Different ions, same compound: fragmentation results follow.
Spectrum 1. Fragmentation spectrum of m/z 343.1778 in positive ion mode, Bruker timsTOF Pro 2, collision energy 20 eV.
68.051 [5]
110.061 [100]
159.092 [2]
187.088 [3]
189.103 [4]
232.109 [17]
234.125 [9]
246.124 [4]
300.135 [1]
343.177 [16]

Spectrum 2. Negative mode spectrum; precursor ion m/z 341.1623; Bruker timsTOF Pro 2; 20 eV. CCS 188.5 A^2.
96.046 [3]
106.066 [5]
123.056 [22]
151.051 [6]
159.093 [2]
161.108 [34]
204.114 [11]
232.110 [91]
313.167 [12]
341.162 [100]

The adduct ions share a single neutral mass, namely 342.1705 from 343.1778 as [M+H]+; 342.1696 from 341.1623 as [M-H]-.
- Candidate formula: C18H22N4O3
- Assign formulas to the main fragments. from the [M-H]- precursor, 313.167 C17H21N4O2-, 232.110 C12H14N3O2-, 204.114 C11H14N3O-, 161.108 C10H13N2-, 123.056 C6H7N2O-
- SMILES: Cc1noc(C)c1CNC(=O)C(=O)N1CCN(c2ccccc2)CC1
